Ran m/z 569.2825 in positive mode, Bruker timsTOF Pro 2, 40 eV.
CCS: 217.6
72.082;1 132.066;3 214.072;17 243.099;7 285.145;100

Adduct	[2M+H]+
Neutral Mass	284.1372
Formula	C13H20N2O5
Fragments	285.145 C13H21N2O5+, 243.099 C10H15N2O5+, 214.072 C9H12NO5+, 132.066 C5H10NO3+
Rdbe	5
Groups	carboxylic acid; amide; lactam; morpholine
Smiles	CC(C)N1CC(C(=O)N2CCOCC2C(=O)O)CC1=O
Name	4-[5-oxo-1-(propan-2-yl)pyrrolidine-3-carbonyl]morpholine-3-carboxylic acid
